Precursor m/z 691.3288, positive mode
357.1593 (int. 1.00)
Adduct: [2M+Na]+
Formula: C18H23FN2O3
Precursor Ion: C36H46F2N4NaO6+
Instrument: Bruker timsTOF Pro 2
Collision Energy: 20 eV
Ccs: 254.5
